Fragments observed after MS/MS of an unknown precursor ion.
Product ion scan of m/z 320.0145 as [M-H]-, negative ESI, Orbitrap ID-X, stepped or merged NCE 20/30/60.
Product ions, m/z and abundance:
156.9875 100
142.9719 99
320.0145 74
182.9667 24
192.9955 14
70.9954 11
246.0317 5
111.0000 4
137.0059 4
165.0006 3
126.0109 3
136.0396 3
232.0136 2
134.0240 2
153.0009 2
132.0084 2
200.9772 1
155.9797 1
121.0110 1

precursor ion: C15H11ClNO3S-
fragments: 182.9667 C8H4ClOS-, 156.9875 C7H6ClS-, 142.9719 C6H4ClS-
formula: C15H12ClNO3S
rdbe: 10
smiles: Clc1ccc(SCC(=O)Nc2ccc3c(c2)OCO3)cc1
